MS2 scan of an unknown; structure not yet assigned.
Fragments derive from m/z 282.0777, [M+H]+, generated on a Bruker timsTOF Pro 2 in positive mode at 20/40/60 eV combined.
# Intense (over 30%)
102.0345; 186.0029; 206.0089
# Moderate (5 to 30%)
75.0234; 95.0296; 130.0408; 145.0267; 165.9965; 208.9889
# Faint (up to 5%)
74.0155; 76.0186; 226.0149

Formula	C11H14F3NO2S
Smiles	CC(C)CNS(=O)(=O)c1ccccc1C(F)(F)F
